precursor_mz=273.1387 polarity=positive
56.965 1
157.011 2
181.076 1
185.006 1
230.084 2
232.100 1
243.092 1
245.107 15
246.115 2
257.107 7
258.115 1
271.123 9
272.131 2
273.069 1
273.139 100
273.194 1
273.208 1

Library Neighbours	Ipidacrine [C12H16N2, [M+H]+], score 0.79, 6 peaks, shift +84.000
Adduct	[M+H]+
Formula	C19H16N2
Np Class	Alkaloids / Tryptophan alkaloids / Carboline alkaloids
Smiles	c1ccc2c3ccn4cc5c(cc4c-3nc2c1)CCCC5
Name	Sempervirene
Main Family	Gelsemiaceae
Instrument	Orbitrap ID-X
Collision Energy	60% (normalized)
